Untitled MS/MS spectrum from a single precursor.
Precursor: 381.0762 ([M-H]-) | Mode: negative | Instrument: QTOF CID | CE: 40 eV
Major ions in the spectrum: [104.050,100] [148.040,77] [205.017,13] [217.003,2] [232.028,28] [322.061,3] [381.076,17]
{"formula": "C19H15ClN4O3", "smiles": "Cc1cc(NC(=O)c2cccc3c2oc(=O)n3C)n(-c2ccc(Cl)cc2)n1"}
